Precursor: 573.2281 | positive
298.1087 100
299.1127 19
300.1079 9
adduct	[2M+Na]+
formula	C12H21NO4S
precursor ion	C24H42N2NaO8S2+
fragments	298.1087 C12H21NNaO4S+
instrument	Bruker timsTOF Pro 2
collision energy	stepped 20/40/60 eV
ccs	233.4
